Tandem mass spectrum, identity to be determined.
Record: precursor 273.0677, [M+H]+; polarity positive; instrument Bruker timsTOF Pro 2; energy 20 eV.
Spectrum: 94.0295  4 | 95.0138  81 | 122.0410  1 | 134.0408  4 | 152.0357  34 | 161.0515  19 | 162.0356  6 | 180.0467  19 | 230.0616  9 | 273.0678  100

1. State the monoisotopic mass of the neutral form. 272.0597
2. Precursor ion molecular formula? C14H10FN2O3+
3. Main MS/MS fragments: 162.0356 C9H5FNO+; 161.0515 C9H6FN2+; 134.0408 C8H5FN+
4. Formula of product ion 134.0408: C8H5FN+
5. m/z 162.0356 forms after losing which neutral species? C5H5NO2
6. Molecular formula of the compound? C14H9FN2O3
7. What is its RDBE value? 11
8. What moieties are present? amide, benzene ring, furan, aryl fluoride
9. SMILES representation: O=C(Nc1cc(-c2ccccc2F)no1)c1ccoc1
